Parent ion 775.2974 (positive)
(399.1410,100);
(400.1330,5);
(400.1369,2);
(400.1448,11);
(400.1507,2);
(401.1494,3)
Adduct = [2M+Na]+
Neutral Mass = 376.1535
Formula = C21H20N4O3
Instrument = Bruker timsTOF Pro 2
Collision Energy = 40 eV
Ccs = 262.8
